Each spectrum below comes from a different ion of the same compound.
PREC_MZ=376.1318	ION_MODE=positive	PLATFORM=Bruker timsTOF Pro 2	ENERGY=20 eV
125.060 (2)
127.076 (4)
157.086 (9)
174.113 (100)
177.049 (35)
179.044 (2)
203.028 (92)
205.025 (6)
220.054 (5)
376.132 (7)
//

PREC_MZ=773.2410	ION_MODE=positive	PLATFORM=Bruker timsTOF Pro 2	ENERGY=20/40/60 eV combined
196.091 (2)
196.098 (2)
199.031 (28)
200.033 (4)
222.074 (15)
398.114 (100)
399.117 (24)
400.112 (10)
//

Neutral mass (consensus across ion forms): 375.1245 from 376.1318 as [M+H]+; 375.1259 from 773.2410 as [2M+Na]+
FORMULA	C18H21N3O4S
FRAGMENTS	from the [2M+Na]+ precursor, 398.114 C18H21N3NaO4S+; 222.074 C9H13NNaO4+
SMILES	COC(=O)CC1(NC(=O)Nc2ncc(-c3ccccc3)s2)CCOCC1
